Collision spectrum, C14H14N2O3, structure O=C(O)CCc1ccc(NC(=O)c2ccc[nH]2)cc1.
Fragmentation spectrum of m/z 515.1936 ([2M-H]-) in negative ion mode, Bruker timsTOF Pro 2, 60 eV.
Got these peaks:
strong (>30%): 164.071 [C9H10NO2-]
medium (5-30%): 120.082 [C8H10N-] 185.072 [C11H9N2O-] 257.093 [C14H13N2O3-]
weak (<5%): 66.034 [C4H4N-] 109.040 [C5H5N2O-] 213.104 [C13H13N2O-]
CCS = 218.7
